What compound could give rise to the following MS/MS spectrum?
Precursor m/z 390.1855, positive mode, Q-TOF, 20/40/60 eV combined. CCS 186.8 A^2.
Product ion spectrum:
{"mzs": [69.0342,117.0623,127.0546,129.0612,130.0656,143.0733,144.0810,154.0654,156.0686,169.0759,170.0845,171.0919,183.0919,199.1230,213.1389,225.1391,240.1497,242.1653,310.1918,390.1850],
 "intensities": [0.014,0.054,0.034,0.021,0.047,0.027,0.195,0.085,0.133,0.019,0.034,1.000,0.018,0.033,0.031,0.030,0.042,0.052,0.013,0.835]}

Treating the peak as [M+H]+ leaves a neutral of 390.1855 - 1.0073 = 389.1782 Da.
Candidates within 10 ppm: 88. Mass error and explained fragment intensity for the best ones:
C18H21F2N7O +1.7 ppm, 96%
C20H27N3O3S +2.3 ppm, 100%
C18H24FN7S -4.0 ppm, 99%
Tie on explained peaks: C20H27N3O3S vs C18H24FN7S. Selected C20H27N3O3S at +2.3 ppm, RDBE 9.
Here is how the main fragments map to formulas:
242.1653 C15H20N3+, loss of C5H8O3S
240.1497 C15H18N3+, loss of C5H10O3S
213.1389 C14H17N2+, loss of C6H11NO3S
199.1230 C13H15N2+, loss of C7H13NO3S
171.0919 C11H11N2+, loss of C9H17NO3S
154.0654 C11H8N+, loss of C9H20N2O3S
130.0656 C9H8N+, loss of C11H20N2O3S
For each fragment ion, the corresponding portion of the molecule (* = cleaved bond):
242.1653 *N1Cc2cnn(-c3ccccc3)c2CC(C)(C)C1
240.1497 *N1Cc2cnn(-c3ccccc3)c2CC(C)(C)C1
199.1230 *c1cnn(-c2ccccc2)c1CC(*)(C)C
171.0919 *Cc1cnn(-c2ccccc2)c1C*
Identified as CC(CS(C)(=O)=O)C(=O)N1Cc2cnn(-c3ccccc3)c2CC(C)(C)C1 (molecular formula C20H27N3O3S).
